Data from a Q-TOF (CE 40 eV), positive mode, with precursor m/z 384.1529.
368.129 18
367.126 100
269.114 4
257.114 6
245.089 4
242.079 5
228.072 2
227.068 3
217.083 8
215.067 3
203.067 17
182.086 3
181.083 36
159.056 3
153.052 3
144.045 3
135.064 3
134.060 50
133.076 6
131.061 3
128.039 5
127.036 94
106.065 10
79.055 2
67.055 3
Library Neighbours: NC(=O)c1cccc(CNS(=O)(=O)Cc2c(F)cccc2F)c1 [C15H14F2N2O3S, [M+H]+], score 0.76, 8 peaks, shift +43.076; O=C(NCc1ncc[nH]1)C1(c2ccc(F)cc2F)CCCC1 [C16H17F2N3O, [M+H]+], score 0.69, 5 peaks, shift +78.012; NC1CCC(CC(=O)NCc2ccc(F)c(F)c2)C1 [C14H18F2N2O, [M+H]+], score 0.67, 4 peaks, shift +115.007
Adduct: [M+H]+
Candidate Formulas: C10H22ClF4N7O2 (-0.9 ppm), C21H19F2N3O2 (+2.8 ppm), C14H27FN3O4PS (+3.2 ppm), C12H22F5N3O5 (-6.1 ppm), C13H26F4NO5P (-7.4 ppm); 100 CHNOPSFCl formulas within 10 ppm
Formula: C21H19F2N3O2
Precursor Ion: C21H20F2N3O2+
Name: 3-({5-[1-(3,5-difluorophenyl)cyclopentyl]-1,2,4-oxadiazol-3-yl}methyl)benzamide
Smiles: NC(=O)c1cccc(Cc2noc(C3(c4cc(F)cc(F)c4)CCCC3)n2)c1
